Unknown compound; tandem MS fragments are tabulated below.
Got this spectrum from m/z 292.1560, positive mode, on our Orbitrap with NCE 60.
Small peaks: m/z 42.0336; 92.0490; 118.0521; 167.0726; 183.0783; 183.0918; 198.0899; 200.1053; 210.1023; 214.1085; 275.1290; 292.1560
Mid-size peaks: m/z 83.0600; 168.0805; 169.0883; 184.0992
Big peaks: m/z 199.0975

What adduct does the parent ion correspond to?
[M+H]+
Elemental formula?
C17H17N5
Tentative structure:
c1(Nc2nc(C)cc(N)n2)ccc(Nc2ccccc2)cc1
